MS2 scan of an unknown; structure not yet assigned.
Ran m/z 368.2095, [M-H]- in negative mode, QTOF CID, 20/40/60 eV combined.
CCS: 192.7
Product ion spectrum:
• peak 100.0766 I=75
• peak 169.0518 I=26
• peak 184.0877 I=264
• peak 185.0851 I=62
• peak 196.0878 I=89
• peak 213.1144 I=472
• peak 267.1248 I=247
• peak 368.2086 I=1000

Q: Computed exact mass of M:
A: 369.2165
Q: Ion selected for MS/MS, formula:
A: C20H26N5O2-
Q: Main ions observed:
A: 267.1248 C15H15N4O-, 213.1144 C12H13N4-, 196.0878 C12H10N3-, 185.0851 C10H9N4-, 184.0877 C11H10N3-, 100.0766 C5H10NO-
Q: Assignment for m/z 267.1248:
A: C15H15N4O-
Q: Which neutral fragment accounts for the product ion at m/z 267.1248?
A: C5H11NO
Q: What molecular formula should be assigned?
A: C20H27N5O2
Q: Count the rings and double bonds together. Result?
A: 10
Q: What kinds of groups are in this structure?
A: amide; benzene ring; pyrrolidine
Q: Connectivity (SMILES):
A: CC(C)CC(=O)NCCC(=O)N1CCCC1c1nc(-c2ccccc2)n[nH]1
